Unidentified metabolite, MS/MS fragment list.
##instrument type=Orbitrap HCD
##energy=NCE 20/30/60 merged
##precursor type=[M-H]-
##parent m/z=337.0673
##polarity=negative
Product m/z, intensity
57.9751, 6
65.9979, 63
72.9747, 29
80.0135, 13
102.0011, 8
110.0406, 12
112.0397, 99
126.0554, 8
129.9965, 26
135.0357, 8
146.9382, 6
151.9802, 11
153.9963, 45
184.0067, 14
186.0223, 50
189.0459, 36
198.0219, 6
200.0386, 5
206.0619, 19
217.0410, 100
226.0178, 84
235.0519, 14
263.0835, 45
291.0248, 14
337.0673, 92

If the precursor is [M-H]-, then M = 337.0673 + 1.0073 = 338.0746 Da.
Against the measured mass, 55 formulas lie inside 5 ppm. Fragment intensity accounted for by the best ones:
C14H13F2N4O2P +0.5 ppm, 84%
C9H19N6O2PS2 -0.8 ppm, 90%
C15H15FN2O4S +2.7 ppm, 97%
C11H20ClN4O2PS +3.7 ppm, 90%
We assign C15H15FN2O4S, which fits the MS/MS peaks best (+2.7 ppm; RDBE = 9).
Peak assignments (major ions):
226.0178 C9H8NO4S-, loss of C6H6FN
186.0223 C7H8NO3S-, loss of C8H6FNO
153.9963 C6H4NO2S-, loss of C9H10FNO2
112.0397 C5H6NO2-, loss of C10H8FNO2S
65.9979 C3NO-, loss of C12H14FNO3S
Solution: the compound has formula C15H15FN2O4S and SMILES CCOC(=O)C=C1SCC(=O)N1CC(=O)Nc1cccc(F)c1.
